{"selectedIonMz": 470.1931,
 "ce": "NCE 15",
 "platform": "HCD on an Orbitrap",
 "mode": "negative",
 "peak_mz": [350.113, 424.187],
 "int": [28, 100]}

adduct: [M+HCOO]-
candidate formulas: C23H27N3O5 (-0.4 ppm), C14H29FN7O5P (-0.7 ppm), C20H34ClF2NO2S (-4.2 ppm); 58 CHNOPSFCl formulas within 5 ppm
formula: C23H27N3O5
neutral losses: CH2O2 (formic acid from the adduct) to 424.187
rdbe: 12
groups: lactam; imide; carbamate; benzene ring; alkyne
smiles: CC(C)(C)OC(=O)NCCCC#Cc1cccc2c1CN(C1CCC(=O)NC1=O)C2=O
